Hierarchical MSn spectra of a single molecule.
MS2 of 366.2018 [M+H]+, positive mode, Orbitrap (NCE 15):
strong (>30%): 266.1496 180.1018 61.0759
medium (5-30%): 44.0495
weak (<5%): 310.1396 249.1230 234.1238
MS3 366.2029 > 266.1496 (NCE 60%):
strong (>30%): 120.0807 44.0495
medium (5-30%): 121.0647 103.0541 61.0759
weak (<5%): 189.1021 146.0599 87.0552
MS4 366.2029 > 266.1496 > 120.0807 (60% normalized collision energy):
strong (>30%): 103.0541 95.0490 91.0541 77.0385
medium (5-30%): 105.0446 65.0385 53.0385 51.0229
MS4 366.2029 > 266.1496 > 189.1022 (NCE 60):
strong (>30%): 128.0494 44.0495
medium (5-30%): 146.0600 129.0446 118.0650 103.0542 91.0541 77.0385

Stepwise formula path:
C18H28N3O5+ -(C5H8O2)-> C13H20N3O3+ -(C5H10N2O3)-> C8H10N+
C18H28N3O5+ -(C5H8O2)-> C13H20N3O3+ -(C2H7NO2)-> C11H13N2O+
{"formula": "C18H27N3O5", "name": "methyl N-({2-[(tert-butoxycarbonyl)amino]ethyl}carbamoyl)-L-phenylalaninate", "smiles": "COC(=O)C(Cc1ccccc1)NC(=O)NCCNC(=O)OC(C)(C)C"}
